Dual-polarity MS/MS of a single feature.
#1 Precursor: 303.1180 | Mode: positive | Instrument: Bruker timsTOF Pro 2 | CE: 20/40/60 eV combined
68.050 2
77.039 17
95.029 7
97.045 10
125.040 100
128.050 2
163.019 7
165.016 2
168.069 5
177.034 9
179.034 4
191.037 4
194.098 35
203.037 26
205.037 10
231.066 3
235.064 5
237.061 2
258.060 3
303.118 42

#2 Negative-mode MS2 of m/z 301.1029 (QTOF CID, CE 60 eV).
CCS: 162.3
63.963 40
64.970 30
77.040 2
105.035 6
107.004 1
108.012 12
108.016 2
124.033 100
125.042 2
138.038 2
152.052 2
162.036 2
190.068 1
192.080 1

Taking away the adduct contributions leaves 302.1107 from 303.1180 as [M+H]+; 302.1102 from 301.1029 as [M-H]-.
Q: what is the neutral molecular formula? C13H19FN2O3S. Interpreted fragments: from the [M-H]- precursor, 124.033 C7H5FO-, 108.012 C2H6NO2S-, 105.035 C7H5O-, 64.970 HO2S-, 63.963 O2S-. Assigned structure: CCNS(=O)(=O)C1CCN(Cc2cc(O)cc(F)c2)C1. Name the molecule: N-ethyl-1-[(3-fluoro-5-hydroxyphenyl)methyl]pyrrolidine-3-sulfonamide.
